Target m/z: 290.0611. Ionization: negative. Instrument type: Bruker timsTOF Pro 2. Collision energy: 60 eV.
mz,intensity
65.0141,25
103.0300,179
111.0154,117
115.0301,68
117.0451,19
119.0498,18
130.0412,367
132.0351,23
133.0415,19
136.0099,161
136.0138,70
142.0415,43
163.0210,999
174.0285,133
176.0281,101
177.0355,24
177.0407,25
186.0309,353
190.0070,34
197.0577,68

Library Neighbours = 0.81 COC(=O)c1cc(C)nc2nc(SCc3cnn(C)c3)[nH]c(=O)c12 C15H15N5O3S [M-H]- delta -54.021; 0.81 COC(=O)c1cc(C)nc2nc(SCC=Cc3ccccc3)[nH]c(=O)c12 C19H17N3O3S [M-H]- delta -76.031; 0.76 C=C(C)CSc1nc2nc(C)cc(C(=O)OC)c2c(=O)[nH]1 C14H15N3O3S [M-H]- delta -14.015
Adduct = [M-H]-
Candidate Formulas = C13H13N3O3S (+2.1 ppm), C6H16ClFN5O3P (+7.0 ppm), C15H14ClNO3 (+7.4 ppm); 49 CHNOPSFCl formulas within 10 ppm
Formula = C13H13N3O3S
Precursor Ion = C13H12N3O3S-
Fragments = 190.0070 C8H4N3OS-, 186.0309 C9H4N3O2-, 176.0281 C8H6N3S-, 142.0415 C8H4N3-, 130.0412 C7H4N3-
Rdbe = 9
Smiles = O(C)C(=O)c1cc(C)nc2nc(SCC=C)[nH]c(=O)c12
